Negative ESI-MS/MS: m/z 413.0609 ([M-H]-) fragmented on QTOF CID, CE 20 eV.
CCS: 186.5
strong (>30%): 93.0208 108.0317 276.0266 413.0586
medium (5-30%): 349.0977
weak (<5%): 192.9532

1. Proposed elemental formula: C15H16ClFN6O3S
2. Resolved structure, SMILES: CC(C)CC(NS(=O)(=O)c1ccc(F)c(Cl)c1)c1nc(-c2nnc[nH]2)no1
3. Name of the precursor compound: 3-chloro-4-fluoro-N-{3-methyl-1-[3-(4H-1,2,4-triazol-3-yl)-1,2,4-oxadiazol-5-yl]butyl}benzene-1-sulfonamide
